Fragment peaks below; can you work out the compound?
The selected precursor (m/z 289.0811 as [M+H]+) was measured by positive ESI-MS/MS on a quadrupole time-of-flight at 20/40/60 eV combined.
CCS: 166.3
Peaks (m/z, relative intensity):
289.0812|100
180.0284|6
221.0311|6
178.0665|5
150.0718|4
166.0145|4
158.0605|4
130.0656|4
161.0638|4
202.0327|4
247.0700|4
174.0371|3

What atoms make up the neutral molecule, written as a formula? C15H13FN2OS. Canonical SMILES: O=C1CCc2cc(-c3csc(C4CC4)n3)c(F)cc2N1. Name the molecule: 6-(2-cyclopropyl-1,3-thiazol-4-yl)-7-fluoro-1,2,3,4-tetrahydroquinolin-2-one.
